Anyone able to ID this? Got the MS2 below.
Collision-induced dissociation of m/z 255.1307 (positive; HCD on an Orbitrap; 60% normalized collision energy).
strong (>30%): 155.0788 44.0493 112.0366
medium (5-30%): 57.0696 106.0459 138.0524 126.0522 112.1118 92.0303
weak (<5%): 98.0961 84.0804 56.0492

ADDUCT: [M+H]+
FORMULA: C10H17F3N2O2
SMILES: C1(C(F)(F)F)CN(C(=O)OC(C)(C)C)CCN1
